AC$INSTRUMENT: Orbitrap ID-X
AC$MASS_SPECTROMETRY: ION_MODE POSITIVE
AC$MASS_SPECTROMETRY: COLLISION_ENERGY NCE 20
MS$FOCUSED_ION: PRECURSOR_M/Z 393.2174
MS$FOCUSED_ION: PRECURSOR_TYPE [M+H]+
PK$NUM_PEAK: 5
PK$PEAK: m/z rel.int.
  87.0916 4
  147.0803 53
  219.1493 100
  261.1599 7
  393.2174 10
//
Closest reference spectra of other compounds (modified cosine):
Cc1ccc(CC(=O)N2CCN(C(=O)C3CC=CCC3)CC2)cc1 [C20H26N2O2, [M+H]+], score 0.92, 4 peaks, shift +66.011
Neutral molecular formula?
C24H28N2O3
Fragment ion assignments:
261.1599 C15H21N2O2+; 219.1493 C13H19N2O+; 147.0803 C10H11O+
Structural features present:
amide; methoxy; benzene ring; piperazine
SMILES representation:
N1(C(=O)Cc2ccccc2C)CCN(C(=O)C2CCc3cccc(OC)c32)CC1
